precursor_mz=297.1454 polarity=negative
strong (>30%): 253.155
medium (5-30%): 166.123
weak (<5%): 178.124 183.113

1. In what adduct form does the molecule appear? [M-H]-
2. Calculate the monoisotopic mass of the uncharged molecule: 298.1529
3. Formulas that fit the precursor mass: C12H24F2N2O2S (+0.1 ppm), C14H22N2O5 (-0.7 ppm), C13H25F2O3P (+5.8 ppm), C12H19FN6O2 (-9.0 ppm), C14H22F4O2 (-9.8 ppm); 29 CHNOPSFCl formulas within 10 ppm
4. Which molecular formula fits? C14H22N2O5
5. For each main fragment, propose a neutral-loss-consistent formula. 253.155 C13H21N2O3-, 178.124 C11H16NO-, 166.123 C10H16NO-
6. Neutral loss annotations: CO2 (carbon dioxide) to 253.155
7. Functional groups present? carboxylic acid; amide; pyrrolidine
8. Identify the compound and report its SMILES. O=C(NC)C12CCOCC1CN(C(=O)C(C)(C)C(=O)O)C2
9. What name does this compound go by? 3-[(3aR,7aR)-7a-(methylcarbamoyl)-octahydropyrano[3,4-c]pyrrol-2-yl]-2,2-dimethyl-3-oxopropanoic acid
10. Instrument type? Bruker timsTOF Pro 2
11. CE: 20 eV
12. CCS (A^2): 170.0
